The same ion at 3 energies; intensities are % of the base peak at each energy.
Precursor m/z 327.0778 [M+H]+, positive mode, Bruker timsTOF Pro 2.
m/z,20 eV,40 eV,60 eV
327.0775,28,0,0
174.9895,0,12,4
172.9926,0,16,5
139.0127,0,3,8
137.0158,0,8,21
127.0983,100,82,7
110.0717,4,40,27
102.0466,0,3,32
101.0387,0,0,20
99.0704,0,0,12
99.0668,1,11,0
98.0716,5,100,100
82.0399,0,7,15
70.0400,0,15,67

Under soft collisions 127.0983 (C5H11N4+) leads; under hard collisions 98.0716 (C4H8N3+) leads.
Question: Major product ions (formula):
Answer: 172.9926 C8H7Cl2+, 137.0158 C8H6Cl+, 127.0983 C5H11N4+, 110.0717 C5H8N3+, 102.0466 C8H6+, 101.0387 C8H5+, 99.0668 C3H7N4+, 98.0716 C4H8N3+
Question: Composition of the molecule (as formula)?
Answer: C14H16Cl2N4O
Question: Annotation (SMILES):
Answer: CCn1cnnc1CNC(=O)CCc1cccc(Cl)c1Cl
